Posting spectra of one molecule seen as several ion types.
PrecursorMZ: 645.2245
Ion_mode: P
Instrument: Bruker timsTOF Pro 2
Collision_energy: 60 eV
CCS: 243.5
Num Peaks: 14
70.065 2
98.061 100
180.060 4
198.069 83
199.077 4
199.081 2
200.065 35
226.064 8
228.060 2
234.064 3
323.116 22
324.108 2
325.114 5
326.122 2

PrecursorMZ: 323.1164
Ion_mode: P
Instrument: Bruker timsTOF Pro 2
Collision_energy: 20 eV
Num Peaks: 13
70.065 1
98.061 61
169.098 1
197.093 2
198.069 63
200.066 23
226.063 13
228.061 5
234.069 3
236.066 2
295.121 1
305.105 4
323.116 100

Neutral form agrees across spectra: 322.1086 from 645.2245 as [2M+H]+; 322.1091 from 323.1164 as [M+H]+.
Question: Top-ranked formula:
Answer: C16H19ClN2O3
Question: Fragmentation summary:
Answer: from the [M+H]+ precursor, 305.105 C16H18ClN2O2+, 234.069 C13H13ClNO+, 226.063 C11H13ClNO2+, 198.069 C10H13ClNO+, 98.061 C5H8NO+
Question: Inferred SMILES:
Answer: O=C1CCCC(C(=O)N2CCOC(c3cccc(Cl)c3)C2)N1
